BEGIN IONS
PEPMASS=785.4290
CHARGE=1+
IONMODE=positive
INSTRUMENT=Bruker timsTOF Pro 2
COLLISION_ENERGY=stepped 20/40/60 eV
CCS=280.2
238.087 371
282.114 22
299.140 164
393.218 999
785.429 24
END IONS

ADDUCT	[2M+H]+
NEUTRAL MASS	392.2100
FORMULA	C24H28N2O3
RDBE	12
SMILES	c1cc(C(=O)N2CCOC3(CCCCC3)C2)cc(NC(=O)c2ccccc2)c1C
NAME	N-(2-methyl-5-{1-oxa-4-azaspiro[5.5]undecane-4-carbonyl}phenyl)benzamide
